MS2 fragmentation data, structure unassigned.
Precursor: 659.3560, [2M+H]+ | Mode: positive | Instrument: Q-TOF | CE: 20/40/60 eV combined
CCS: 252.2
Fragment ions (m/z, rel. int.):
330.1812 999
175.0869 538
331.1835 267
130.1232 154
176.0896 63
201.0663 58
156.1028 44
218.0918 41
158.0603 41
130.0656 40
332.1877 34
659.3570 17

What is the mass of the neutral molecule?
329.1739
Can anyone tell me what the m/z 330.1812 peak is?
C18H24N3O3+
Molecular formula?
C18H23N3O3
Which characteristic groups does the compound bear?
urea; benzene ring; pyridine
Output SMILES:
O=C(NCCC1CCCCO1)NCc1cc(=O)[nH]c2ccccc12
